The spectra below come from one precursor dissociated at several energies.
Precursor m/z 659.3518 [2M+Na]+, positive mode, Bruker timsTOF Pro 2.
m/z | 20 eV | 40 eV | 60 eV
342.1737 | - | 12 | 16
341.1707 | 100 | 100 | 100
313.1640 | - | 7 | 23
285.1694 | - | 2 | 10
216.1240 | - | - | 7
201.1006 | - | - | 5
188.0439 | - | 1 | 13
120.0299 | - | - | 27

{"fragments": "341.1707 C15H22N6NaO2+; 120.0299 C4H2N5+", "formula": "C15H22N6O2", "smiles": "Cc1nc(Cn2cc(C(=O)NCC3(C)CCCCC3)nn2)no1"}
